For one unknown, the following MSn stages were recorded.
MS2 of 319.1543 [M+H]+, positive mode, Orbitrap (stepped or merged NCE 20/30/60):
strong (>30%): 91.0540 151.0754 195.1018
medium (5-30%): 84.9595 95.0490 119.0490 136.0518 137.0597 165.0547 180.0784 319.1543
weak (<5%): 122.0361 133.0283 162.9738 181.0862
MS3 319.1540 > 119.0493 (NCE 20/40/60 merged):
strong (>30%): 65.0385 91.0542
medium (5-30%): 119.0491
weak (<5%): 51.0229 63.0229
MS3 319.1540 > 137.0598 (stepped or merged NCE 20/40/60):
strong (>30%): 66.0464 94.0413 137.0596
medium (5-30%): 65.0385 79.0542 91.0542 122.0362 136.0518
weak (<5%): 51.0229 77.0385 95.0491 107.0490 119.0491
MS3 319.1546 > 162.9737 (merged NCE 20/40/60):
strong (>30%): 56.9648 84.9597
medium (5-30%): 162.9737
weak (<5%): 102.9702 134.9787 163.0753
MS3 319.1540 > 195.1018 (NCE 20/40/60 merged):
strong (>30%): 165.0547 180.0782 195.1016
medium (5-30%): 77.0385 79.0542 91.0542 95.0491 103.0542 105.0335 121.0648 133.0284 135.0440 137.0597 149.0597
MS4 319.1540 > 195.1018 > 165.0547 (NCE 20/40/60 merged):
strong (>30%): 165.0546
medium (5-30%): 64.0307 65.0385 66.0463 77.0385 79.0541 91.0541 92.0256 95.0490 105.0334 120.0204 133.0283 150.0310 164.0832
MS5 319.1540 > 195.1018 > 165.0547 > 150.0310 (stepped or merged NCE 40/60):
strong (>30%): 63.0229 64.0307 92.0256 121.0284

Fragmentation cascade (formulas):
C18H23O5+ -(C10H16O4)-> C8H7O+
C18H23O5+ -(C10H14O3)-> C8H9O2+
C18H23O5+ -(C7H8O2)-> C11H15O3+ -(C2H6)-> C9H9O3+ -(CH3)-> C8H6O3+
Q: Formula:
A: C18H22O5
Q: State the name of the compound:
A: Erianin
Q: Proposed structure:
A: COc1cc(CCc2ccc(OC)c(O)c2)cc(OC)c1OC
